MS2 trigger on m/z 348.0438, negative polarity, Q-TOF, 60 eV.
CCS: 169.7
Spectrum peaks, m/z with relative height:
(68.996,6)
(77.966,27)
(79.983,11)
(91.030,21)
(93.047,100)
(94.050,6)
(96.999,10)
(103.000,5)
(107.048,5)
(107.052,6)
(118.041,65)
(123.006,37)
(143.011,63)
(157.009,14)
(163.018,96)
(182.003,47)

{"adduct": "[M-H]-", "neutral_mass": "349.0508", "precursor_ion": "C13H10F4N3O2S-", "fragments": "143.011 C7H2F3-, 123.006 C7HF2-, 91.030 C5H3N2-, 79.983 H2NO2S-, 77.966 NO2S-", "formula": "C13H11F4N3O2S", "rdbe": "8", "groups": "aniline nitrogen, sulfonamide, benzene ring, pyridine, trifluoromethyl, aryl fluoride", "name": "2-({[4-fluoro-2-(trifluoromethyl)phenyl]methyl}amino)pyridine-3-sulfonamide", "smiles": "NS(=O)(=O)c1cccnc1NCc1ccc(F)cc1C(F)(F)F"}
